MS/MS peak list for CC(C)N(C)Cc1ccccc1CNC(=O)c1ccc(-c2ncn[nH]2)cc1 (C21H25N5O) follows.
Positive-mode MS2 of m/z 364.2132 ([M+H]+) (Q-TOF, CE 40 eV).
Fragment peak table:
# moderate
144.056 [C8H6N3+]
# major
172.052 [C9H6N3O+]
CCS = 193.9
